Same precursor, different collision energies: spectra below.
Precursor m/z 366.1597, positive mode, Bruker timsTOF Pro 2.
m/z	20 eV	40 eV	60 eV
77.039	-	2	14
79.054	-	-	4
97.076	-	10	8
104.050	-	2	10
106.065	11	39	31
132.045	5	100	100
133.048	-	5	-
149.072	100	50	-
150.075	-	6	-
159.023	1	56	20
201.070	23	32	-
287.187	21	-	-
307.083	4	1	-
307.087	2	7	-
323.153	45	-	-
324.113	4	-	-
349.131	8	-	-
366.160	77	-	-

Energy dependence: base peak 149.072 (C8H9N2O+) at low CE -> 132.045 (C8H6NO+) at high CE.
1. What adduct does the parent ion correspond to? [M+H]+
2. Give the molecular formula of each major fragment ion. 323.153 C15H23N4O2S+; 149.072 C8H9N2O+; 132.045 C8H6NO+; 106.065 C7H8N+; 104.050 C7H6N+; 97.076 C5H9N2+; 77.039 C6H5+
3. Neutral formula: C16H23N5O3S
4. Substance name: (3-{[3,5-dimethyl-1-(propan-2-yl)-1H-pyrazole-4-sulfonamido]methyl}phenyl)urea
5. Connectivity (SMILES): Cc1nn(C(C)C)c(C)c1S(=O)(=O)NCc1cccc(NC(N)=O)c1
